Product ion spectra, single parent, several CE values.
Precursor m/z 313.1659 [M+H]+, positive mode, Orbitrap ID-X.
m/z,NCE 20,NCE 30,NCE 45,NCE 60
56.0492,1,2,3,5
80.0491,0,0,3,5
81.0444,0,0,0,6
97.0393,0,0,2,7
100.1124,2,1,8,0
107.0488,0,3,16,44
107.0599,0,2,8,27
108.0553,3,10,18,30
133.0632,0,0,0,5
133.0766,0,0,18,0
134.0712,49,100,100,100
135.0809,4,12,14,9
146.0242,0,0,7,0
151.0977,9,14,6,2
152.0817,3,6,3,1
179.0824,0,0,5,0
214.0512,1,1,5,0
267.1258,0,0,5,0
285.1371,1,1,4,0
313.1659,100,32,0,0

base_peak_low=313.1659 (C17H21N4O2+); base_peak_high=134.0712 (C7H8N3+)
{"formula": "C17H20N4O2", "smiles": "CCOc1ccc(CC(=O)NC2CN(c3cnccn3)C2)cc1"}
